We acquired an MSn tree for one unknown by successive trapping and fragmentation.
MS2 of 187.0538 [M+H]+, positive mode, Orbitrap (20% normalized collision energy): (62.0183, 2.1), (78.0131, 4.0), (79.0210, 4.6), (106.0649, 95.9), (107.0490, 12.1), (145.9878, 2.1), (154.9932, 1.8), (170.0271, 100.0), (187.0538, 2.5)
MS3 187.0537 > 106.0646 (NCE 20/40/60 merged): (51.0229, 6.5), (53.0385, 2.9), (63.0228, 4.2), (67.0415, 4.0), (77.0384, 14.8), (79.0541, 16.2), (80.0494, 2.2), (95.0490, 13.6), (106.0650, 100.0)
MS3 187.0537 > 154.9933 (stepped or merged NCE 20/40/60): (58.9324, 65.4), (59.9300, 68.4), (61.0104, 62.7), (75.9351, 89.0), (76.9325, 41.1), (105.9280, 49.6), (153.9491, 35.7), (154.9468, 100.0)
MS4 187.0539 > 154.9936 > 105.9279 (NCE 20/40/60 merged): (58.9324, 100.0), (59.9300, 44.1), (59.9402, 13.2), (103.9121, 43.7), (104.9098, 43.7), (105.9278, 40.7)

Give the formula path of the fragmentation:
C7H11N2O2S+ -(H3NO2S)-> C7H8N+
What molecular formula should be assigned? C7H10N2O2S. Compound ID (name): mafenide. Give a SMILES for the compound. c1cc(S(N)(=O)=O)ccc1CN.
